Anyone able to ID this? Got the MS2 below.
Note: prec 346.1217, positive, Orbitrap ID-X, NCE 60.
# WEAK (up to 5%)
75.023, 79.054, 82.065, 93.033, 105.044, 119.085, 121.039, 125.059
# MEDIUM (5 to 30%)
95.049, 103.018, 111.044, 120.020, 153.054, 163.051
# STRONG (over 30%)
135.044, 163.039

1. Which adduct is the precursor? [M+H]+
2. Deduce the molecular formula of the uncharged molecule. C17H19N3O3S
3. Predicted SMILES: COC(=O)c1ccc(C(=O)N2CCC(c3nnc(C)s3)CC2)cc1
